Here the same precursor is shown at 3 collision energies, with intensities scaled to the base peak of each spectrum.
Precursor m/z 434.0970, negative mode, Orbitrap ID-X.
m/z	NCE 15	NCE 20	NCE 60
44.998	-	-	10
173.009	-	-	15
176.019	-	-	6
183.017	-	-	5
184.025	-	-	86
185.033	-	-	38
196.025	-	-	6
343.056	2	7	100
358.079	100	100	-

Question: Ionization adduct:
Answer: [M+HCOO]-
Question: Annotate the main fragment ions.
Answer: 358.079 C18H11F3N3O2-; 185.033 C8H4F3N2-
Question: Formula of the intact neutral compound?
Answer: C19H14F3N3O3
Question: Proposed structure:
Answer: N1(c2ccc(C#N)c(C(F)(F)F)c2)C(=O)N(C)C(CO)(c2ccccc2)C1=O
